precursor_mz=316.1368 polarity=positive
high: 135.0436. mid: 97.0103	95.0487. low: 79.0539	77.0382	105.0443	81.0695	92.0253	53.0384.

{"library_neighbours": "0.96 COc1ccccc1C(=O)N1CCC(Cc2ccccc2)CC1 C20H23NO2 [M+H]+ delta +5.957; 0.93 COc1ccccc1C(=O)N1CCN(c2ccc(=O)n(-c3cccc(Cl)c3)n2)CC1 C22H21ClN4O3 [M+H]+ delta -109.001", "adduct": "[M+H]+", "neutral_mass": "315.1293", "formula": "C18H21NO2S", "smiles": "COc1ccccc1C(=O)NCC1(c2ccsc2)CCCC1", "instrument": "Orbitrap ID-X", "collision_energy": "NCE 60"}
